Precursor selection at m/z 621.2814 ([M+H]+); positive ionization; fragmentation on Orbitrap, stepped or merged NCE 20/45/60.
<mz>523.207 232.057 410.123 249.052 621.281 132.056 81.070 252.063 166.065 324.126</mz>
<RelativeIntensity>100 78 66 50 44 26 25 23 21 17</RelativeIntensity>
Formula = C33H35F3N6O3
Precursor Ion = C33H36F3N6O3+
Class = Organoheterocyclic compounds > Benzimidazoles
Smiles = CC(C)CCNC(=O)c1ccc2c(c1)nc(Nc1n[nH]c3ccc(-c4ccccc4OC(F)(F)F)cc13)n2C1CCC(O)CC1
Name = IRAK inhibitor 4
